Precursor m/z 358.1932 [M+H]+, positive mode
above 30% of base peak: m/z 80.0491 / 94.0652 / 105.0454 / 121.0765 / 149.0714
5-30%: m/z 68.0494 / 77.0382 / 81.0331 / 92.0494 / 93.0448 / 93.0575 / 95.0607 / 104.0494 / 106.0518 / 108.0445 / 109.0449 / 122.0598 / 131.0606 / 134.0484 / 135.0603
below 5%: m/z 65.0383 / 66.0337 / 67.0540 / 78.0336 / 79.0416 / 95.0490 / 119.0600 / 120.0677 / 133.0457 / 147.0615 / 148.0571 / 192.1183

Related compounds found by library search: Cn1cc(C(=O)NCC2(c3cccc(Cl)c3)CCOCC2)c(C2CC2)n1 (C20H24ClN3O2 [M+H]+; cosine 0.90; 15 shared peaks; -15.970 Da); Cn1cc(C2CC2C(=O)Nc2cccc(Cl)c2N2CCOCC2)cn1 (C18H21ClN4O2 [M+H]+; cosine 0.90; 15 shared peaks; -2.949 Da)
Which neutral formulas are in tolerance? C20H24FN3O2 (+1.9 ppm), C18H29FNO3P (-2.8 ppm), C10H28N7O5P (-8.5 ppm), C25H24FN (-9.4 ppm); 48 CHNOPSFCl formulas within 10 ppm
Neutral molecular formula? C20H24FN3O2
Any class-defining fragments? 109.0449 = fluorobenzyl, 77.0382 = phenyl
Name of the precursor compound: 4-[(2-fluorophenyl)methyl]-1-[(1R,2R)-2-(1-methyl-1H-pyrazol-4-yl)cyclopropanecarbonyl]piperidin-4-ol
Q: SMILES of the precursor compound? Cn1cc(C2CC2C(=O)N2CCC(O)(Cc3ccccc3F)CC2)cn1
MS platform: Bruker timsTOF Pro 2
Which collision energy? 60 eV
Collision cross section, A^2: 188.4
